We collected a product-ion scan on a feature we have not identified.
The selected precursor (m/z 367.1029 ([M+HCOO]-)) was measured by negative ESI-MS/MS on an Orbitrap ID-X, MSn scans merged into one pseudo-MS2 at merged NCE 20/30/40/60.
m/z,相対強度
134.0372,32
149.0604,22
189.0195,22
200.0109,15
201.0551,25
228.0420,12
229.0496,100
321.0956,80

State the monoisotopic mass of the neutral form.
322.1053
Which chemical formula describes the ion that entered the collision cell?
C17H19O9-
Annotate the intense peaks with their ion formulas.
321.0956 C16H17O7-; 229.0496 C13H9O4-; 201.0551 C12H9O3-; 189.0195 C10H5O4-; 134.0372 C8H6O2-
Note: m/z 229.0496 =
C13H9O4-
Neutral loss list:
CH2O2 (formic acid from the adduct) to 321.0956
Elemental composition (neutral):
C16H18O7
Total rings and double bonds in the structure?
8
What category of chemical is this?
Naphthopyranones
NPClassifier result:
Polyketides / Naphthalenes
Substructures:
ketone, phenol, alcohol, benzene ring
Report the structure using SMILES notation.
CC1OC(CCO)CC2(O)C(=O)c3cccc(O)c3C(=O)C12O
